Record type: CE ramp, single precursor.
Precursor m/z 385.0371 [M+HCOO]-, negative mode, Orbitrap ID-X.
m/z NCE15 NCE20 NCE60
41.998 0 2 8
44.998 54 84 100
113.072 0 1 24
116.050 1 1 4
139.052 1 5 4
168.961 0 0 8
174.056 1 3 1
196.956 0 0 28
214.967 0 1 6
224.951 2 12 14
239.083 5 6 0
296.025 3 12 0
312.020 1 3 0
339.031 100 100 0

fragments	339.031 C15H13Cl2N2O3-, 296.025 C14H12Cl2NO2-, 224.951 C10H3Cl2O2-, 196.956 C9H3Cl2O-, 113.072 C5H9N2O-
formula	C15H14Cl2N2O3
smiles	NC(=O)C1CCCN1C(=O)Cc1coc2c(Cl)c(Cl)ccc12
